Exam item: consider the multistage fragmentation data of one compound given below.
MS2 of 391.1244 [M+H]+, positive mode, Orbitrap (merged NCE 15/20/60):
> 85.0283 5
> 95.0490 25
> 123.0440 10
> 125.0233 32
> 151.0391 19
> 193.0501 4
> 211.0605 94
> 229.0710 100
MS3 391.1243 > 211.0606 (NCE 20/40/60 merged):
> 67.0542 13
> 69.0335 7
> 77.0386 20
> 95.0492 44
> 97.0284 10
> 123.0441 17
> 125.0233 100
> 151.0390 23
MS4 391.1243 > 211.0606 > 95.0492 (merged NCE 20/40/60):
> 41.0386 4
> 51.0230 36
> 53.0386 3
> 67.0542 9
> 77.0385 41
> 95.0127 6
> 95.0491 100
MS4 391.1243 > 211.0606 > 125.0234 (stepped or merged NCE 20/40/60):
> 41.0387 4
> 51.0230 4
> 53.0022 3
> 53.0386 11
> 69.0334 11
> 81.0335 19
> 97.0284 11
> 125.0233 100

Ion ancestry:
C16H23O11+ -(C6H12O6)-> C10H11O5+ -(C4H4O4)-> C6H7O+
C16H23O11+ -(C6H12O6)-> C10H11O5+ -(C4H6O2)-> C6H5O3+
Deduce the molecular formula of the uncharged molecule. C16H22O11. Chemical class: Organic oxygen compounds / Organooxygen compounds. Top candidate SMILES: C12CC(=O)OC(C)C1C(OC1OC(CO)C(O)C(O)C1O)OC=C2C(=O)O. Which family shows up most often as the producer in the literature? Oleaceae.
